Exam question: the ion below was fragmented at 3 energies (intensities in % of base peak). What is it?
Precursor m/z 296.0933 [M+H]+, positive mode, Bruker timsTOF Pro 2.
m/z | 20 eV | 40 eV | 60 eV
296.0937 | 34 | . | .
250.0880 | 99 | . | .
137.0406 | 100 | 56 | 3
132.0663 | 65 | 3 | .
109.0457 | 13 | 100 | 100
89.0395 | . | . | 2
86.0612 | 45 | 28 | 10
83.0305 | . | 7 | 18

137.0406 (C8H6FO+) rules the low-energy spectrum, and 109.0457 (C7H6F+) rules the high-energy one.
1. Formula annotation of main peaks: 250.0880 C13H13FNO3+, 137.0406 C8H6FO+, 132.0663 C5H10NO3+, 109.0457 C7H6F+, 86.0612 C4H8NO+, 83.0305 C5H4F+
2. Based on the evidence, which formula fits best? C14H14FNO5
3. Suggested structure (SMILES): c1cc(F)cc2c1OC(C(=O)N1CCOCC1C(=O)O)C2
4. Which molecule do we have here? 4-(5-fluoro-2,3-dihydro-1-benzofuran-2-carbonyl)morpholine-3-carboxylic acid
